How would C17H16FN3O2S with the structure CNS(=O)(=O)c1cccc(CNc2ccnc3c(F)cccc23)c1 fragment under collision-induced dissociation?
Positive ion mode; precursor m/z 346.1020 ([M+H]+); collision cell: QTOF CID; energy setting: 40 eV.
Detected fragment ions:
strong (>30%): 91.055 [C7H7+] 155.017 [C7H7O2S+] 252.106 [C16H13FN2+] 346.103 [C17H17FN3O2S+]
medium (5-30%): 162.060 163.067 [C9H8FN2+] 184.043 [C8H10NO2S+] 251.098 [C16H12FN2+]
weak (<5%): 127.022 175.067 [C10H8FN2+] 231.092 [C16H11N2+]
Collision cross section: 180.9
